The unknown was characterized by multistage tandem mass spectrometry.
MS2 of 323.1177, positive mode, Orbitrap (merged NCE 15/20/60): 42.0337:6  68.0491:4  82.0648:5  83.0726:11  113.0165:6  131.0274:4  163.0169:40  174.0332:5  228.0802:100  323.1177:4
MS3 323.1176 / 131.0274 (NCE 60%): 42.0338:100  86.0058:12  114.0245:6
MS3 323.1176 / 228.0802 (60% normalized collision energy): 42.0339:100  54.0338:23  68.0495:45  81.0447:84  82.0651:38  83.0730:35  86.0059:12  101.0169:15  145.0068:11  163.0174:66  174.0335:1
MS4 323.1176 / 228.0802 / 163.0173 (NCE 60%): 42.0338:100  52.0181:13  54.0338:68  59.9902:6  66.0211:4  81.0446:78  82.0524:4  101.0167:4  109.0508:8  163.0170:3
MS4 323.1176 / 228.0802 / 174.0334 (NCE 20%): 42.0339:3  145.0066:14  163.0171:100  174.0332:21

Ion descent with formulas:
C14H19N4O3S+, minus C5H5NO gives C9H14N3O2S+, minus C4H6 gives C5H8N3O2S+
1. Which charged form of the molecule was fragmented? [M+H]+
2. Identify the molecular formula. C14H18N4O3S
3. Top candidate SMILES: Cn1cnc(S(=O)(=O)N2CCCC(Oc3ccncc3)C2)c1
